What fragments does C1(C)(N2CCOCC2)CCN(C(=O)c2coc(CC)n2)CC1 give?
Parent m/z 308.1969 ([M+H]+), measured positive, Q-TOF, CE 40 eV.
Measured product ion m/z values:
high (over 30%) at m/z 124.040 [C6H6NO2+].
mid (5 to 30%) at m/z 153.067 [C7H9N2O2+],88.076 [C4H10NO+],81.070 [C6H9+].
low (up to 5%) at m/z 142.050,141.067 [C6H9N2O2+],100.076 [C5H10NO+],96.045 [C5H6NO+],79.054 [C6H7+].
